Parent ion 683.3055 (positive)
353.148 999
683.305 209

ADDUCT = [2M+Na]+
FORMULA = C18H22N2O4
PRECURSOR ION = C36H44N4NaO8+
FRAGMENTS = 353.148 C18H22N2NaO4+
INSTRUMENT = Bruker timsTOF Pro 2
COLLISION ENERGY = 20 eV
CCS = 246.5
